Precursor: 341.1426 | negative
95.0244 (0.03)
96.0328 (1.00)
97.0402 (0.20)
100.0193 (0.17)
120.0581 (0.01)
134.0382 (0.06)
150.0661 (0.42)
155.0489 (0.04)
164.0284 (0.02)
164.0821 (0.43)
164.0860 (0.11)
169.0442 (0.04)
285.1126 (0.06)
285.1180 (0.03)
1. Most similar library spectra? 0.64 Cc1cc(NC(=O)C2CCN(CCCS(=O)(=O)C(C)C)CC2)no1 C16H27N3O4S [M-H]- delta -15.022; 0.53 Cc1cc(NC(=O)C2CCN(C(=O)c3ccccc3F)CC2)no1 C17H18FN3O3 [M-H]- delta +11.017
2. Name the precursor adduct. [M-H]-
3. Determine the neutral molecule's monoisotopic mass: 342.1492
4. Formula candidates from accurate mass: C18H19FN4O2 (+2.0 ppm), C16H24FN2O3P (-2.9 ppm), C12H21F3N4O4 (-4.7 ppm); 57 CHNOPSFCl formulas within 10 ppm
5. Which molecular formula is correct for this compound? C18H19FN4O2
6. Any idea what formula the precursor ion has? C18H18FN4O2-
7. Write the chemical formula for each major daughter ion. 164.0821 C8H10N3O-, 150.0661 C7H8N3O-, 96.0328 C4H4N2O-
8. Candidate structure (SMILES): Cc1cc(NC(=O)C2CCN(Cc3ccc(C#N)cc3F)CC2)no1
9. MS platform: Bruker timsTOF Pro 2
10. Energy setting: 60 eV
11. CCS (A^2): 191.0
